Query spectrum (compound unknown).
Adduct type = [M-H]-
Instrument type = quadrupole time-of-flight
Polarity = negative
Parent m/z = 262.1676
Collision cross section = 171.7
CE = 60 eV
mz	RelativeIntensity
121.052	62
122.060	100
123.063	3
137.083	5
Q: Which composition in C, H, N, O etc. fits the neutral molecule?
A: C13H21N5O
Q: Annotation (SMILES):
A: CC(NC(=O)Nc1cnc(N(C)C)nc1)C1CCC1
